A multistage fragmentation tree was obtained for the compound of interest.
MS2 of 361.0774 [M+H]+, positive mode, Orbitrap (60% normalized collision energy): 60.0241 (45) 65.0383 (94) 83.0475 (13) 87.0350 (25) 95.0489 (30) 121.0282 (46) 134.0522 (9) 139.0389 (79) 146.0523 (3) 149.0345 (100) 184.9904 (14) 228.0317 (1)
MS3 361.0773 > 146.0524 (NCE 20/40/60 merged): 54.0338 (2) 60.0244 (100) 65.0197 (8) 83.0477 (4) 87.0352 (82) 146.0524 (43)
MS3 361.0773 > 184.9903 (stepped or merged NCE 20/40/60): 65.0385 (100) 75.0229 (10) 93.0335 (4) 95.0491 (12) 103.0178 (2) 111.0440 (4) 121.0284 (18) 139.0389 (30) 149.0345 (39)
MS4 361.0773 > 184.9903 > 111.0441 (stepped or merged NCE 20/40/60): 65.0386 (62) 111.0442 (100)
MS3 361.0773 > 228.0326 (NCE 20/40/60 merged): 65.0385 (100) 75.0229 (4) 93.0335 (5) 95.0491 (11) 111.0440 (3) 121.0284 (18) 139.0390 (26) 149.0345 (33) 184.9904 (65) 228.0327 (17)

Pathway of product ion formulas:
C13H15F2N4O4S+ -(C8H9NO4S)-> C5H6F2N3+
C13H15F2N4O4S+ -(C6H10F2N4)-> C7H5O4S+
C13H15F2N4O4S+ -(C4H5F2N3)-> C9H10NO4S+
{"formula": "C13H14F2N4O4S", "smiles": "CN(Cc1ncnn1CC(F)F)S(=O)(=O)c1ccc(C(=O)O)cc1"}
